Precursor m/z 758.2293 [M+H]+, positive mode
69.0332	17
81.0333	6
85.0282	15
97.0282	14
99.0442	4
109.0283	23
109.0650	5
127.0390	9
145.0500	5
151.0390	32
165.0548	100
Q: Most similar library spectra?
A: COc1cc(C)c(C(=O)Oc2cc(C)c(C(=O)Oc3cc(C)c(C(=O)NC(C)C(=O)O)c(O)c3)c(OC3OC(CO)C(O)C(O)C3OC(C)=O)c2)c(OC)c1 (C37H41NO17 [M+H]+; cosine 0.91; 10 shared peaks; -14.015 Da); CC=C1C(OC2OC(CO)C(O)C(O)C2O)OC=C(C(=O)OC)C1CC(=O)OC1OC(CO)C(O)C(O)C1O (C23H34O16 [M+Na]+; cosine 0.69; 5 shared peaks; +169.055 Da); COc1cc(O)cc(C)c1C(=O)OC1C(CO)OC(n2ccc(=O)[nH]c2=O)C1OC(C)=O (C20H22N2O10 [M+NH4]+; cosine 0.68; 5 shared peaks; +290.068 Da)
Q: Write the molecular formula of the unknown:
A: C36H39NO17
Q: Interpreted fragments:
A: 165.0548 C9H9O3+, 151.0390 C8H7O3+, 109.0283 C6H5O2+, 85.0282 C4H5O2+, 69.0332 C4H5O+
Q: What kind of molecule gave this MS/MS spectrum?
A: Phenylpropanoids and polyketides > Tannins > Hydrolyzable tannins
Q: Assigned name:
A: Amidepsine I
Q: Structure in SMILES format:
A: COc1cc(C)c(C(=O)Oc2cc(C)c(C(=O)Oc3cc(C)c(C(=O)NC(C)C(=O)O)c(O)c3)c(OC3OC(CO)C(O)C(O)C3OC(C)=O)c2)c(O)c1
Q: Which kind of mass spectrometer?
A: Orbitrap ID-X
Q: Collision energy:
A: NCE 60%
